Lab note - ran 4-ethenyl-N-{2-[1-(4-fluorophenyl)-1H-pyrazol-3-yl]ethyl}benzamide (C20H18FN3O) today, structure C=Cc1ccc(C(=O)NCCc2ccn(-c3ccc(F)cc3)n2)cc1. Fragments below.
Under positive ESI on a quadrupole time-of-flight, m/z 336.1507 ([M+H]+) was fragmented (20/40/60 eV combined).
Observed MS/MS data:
131.050, 100%; 103.054, 47%; 336.151, 28%; 77.039, 19%; 189.083, 19%; 102.047, 2%
Collision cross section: 181.1
